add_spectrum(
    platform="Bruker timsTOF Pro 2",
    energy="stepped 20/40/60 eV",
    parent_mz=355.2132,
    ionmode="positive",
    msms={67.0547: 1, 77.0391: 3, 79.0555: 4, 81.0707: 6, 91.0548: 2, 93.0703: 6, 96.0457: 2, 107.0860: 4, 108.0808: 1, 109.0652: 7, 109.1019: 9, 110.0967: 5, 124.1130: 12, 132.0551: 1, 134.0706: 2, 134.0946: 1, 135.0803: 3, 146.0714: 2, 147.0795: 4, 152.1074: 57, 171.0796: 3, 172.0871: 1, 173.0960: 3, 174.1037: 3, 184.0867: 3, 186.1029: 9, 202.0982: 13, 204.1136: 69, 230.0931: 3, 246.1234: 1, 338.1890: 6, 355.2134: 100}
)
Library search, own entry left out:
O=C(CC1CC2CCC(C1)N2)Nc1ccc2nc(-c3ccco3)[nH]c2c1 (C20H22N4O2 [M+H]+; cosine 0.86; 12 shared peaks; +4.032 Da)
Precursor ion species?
[M+H]+
Which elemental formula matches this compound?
C20H26N4O2
Fragment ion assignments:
204.1136 C11H14N3O+; 202.0982 C11H12N3O+; 186.1029 C11H12N3+; 152.1074 C9H14NO+; 124.1130 C8H14N+; 109.1019 C8H13+; 109.0652 C7H9O+; 93.0703 C7H9+
Name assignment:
2-{8-azabicyclo[3.2.1]octan-3-yl}-N-[2-(oxolan-2-yl)-1H-1,3-benzodiazol-5-yl]acetamide
Structure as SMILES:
O=C(CC1CC2CCC(C1)N2)Nc1ccc2[nH]c(C3CCCO3)nc2c1
